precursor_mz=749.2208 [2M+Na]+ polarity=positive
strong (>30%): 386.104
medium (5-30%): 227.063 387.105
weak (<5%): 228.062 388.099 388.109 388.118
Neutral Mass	363.1154
Formula	C19H17N5OS
Precursor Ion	C38H34N10NaO2S2+
Groups	amide; benzene ring; pyrrolidine; thiazole
Name	1-[2-(1,3-benzothiazol-2-yl)pyrrolidin-1-yl]-2-(1H-1,2,3-benzotriazol-1-yl)ethan-1-one
Smiles	O=C(Cn1nnc2ccccc21)N1CCCC1c1nc2ccccc2s1
Instrument	Bruker timsTOF Pro 2
Collision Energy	60 eV
Ccs	247.5
